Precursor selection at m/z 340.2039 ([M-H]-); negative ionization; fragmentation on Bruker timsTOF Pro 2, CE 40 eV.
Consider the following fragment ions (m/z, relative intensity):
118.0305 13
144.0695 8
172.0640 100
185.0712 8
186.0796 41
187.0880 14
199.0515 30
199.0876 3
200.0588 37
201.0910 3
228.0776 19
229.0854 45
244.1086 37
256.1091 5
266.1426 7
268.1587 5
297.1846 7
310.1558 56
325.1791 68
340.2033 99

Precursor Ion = C20H26N3O2-
Fragments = 325.1791 C19H23N3O2-; 310.1558 C18H20N3O2-; 229.0854 C12H11N3O2-; 186.0796 C11H10N2O-; 172.0640 C10H8N2O-
Neutral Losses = CH3 (a methyl radical) to 325.1791
Formula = C20H27N3O2
Groups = amide, methoxy, benzene ring, imidazole
Smiles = COc1cccc(-c2nc(C(=O)N(C)C3CCCCCC3)c(C)[nH]2)c1
